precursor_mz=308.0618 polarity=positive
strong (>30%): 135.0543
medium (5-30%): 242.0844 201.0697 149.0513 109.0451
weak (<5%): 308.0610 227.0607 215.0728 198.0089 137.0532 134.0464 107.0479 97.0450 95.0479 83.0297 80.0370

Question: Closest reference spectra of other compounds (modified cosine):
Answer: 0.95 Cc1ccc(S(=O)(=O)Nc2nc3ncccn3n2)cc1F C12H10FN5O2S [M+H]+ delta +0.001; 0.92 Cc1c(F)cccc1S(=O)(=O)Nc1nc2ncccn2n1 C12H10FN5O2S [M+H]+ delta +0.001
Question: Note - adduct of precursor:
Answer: [M+H]+
Question: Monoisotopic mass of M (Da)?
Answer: 307.0539
Question: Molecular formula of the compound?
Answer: C12H10FN5O2S
Question: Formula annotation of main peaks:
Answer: 109.0451 C7H6F+
Question: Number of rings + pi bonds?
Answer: 10
Question: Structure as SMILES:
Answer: Cc1cc(S(=O)(=O)Nc2nc3ncccn3n2)ccc1F
Question: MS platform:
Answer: Bruker timsTOF Pro 2
Question: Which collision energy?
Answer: 40 eV
Question: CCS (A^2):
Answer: 166.1
